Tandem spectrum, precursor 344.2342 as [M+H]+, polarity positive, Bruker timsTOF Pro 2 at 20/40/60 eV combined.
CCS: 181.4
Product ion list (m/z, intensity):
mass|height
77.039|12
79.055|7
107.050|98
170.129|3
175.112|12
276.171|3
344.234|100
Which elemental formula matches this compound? C20H29N3O2. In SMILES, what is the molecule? O=C1NCCN1C1CCCN(Cc2ccccc2OC2CCCC2)C1.
